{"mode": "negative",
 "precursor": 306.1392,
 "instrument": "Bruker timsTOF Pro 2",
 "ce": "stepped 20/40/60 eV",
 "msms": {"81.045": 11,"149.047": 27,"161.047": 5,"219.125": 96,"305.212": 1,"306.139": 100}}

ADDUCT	[M-H]-
FORMULA	C14H21N5OS
SMILES	CCc1nnc(NC(=O)c2cc(C)n(C(CC)CC)n2)s1
NAME	N-(5-ethyl-1,3,4-thiadiazol-2-yl)-5-methyl-1-(pentan-3-yl)-1H-pyrazole-3-carboxamide
